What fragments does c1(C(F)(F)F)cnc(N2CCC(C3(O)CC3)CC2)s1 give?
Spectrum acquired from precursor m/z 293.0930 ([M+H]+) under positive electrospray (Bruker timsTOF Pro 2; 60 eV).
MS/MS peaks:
| mass/charge | Height | assignment |
| --- | --- | --- |
| 77.0386 | 0.19 | C6H5+ |
| 126.9831 | 0.76 |  |
| 133.9876 | 0.15 |  |
| 151.9782 | 0.23 | C4HF3NS+ |
| 153.9938 | 1.00 | C4H3F3NS+ |
| 178.9897 | 0.40 | C5H2F3N2S+ |
| 180.0093 | 0.15 | C6H5F3NS+ |
| 181.0048 | 0.86 | C5H4F3N2S+ |
Collision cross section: 161.1
